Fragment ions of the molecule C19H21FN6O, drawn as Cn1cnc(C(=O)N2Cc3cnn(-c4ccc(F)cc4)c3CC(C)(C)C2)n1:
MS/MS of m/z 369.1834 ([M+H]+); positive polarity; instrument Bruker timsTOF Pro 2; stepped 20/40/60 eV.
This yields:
110.036 6 C4H4N3O+
115.055 6
135.053 9
145.046 5
148.056 7
161.064 6
162.072 33
169.077 7
172.056 14 C11H7FN+
174.060 20 C10H7FN2+
189.083 100 C11H10FN2+
369.184 55 C19H22FN6O+
